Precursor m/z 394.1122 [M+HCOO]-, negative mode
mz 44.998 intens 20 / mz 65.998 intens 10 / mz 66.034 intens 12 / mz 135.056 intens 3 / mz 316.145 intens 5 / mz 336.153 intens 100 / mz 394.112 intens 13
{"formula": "C18H20FNO3S", "fragments": "66.034 C4H4N-", "groups": "sulfone, alcohol, tertiary amine, benzene ring, aryl fluoride", "smiles": "CS(=O)(=O)c1ccc(C(O)CN2CCc3ccc(F)cc3C2)cc1", "instrument": "Orbitrap ID-X, MSn scans merged into one pseudo-MS2", "collision_energy": "merged NCE 20/30/40/60"}
